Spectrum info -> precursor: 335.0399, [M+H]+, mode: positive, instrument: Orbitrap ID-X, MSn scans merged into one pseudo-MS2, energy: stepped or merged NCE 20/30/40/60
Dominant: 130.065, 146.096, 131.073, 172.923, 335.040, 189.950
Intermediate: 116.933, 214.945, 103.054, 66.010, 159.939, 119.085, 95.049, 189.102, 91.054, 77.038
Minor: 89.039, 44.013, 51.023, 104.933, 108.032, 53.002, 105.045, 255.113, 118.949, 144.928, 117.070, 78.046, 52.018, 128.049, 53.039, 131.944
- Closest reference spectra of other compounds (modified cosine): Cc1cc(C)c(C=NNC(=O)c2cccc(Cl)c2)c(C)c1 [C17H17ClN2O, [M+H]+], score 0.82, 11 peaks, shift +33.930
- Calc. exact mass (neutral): 334.0317
- Give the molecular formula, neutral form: C15H15BrN2O2
- Suggested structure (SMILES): Cc1cc(C)c(C=NNC(=O)c2ccc(Br)o2)c(C)c1
- What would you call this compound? 5-bromo-N'-(mesitylmethylene)-2-furohydrazide
